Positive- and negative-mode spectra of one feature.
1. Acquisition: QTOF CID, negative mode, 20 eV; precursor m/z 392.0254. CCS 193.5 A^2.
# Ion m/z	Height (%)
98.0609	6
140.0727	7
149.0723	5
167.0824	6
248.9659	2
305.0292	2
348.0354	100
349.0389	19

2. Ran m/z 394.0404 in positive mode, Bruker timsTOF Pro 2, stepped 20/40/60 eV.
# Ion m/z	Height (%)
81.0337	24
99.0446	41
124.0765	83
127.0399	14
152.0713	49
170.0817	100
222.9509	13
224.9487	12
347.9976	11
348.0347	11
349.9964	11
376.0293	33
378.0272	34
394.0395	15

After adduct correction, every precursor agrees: 393.0327 from 392.0254 as [M-H]-; 393.0331 from 394.0404 as [M+H]+.
Give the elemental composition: C16H16BrN3O4
For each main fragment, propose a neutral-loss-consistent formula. from the [M-H]- precursor, 348.0354 C15H15BrN3O2-; 140.0727 C7H10NO2-; 98.0609 C5H8NO-
Assigned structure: CC(NC(=O)C1(C(=O)O)CCC1)c1nc(-c2ccc(Br)cc2)no1
